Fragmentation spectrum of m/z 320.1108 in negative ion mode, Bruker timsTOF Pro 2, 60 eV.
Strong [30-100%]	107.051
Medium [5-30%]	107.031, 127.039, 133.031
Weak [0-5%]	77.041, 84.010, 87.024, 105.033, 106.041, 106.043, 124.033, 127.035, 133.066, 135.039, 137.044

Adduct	[M-H]-
Precursor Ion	C17H16F2NO3-
Formula	C17H17F2NO3
Rdbe	9
Smiles	O=C(Cc1cccc(O)c1)NCC(O)Cc1ccc(F)cc1F
